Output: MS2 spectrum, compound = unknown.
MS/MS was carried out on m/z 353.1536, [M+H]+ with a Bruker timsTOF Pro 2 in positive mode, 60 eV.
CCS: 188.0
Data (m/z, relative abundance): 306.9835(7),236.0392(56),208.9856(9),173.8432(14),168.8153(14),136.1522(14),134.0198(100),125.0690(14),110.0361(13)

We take [M+H]+, so the intact neutral weighs 353.1536 - 1.0073 = 352.1463 Da.
Formula: C17H24N2O4S, +1.8 ppm, RDBE 7 (one of 70 candidates at 10 ppm).
Which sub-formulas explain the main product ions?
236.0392 C11H10NO3S+, loss of C6H15NO
110.0361 C6H6O2+, loss of C11H19N2O2S
Confirmed: Cc1cccc(S(=O)(=O)N2CCC(C3CCC(C(N)=O)O3)CC2)c1 (C17H24N2O4S).
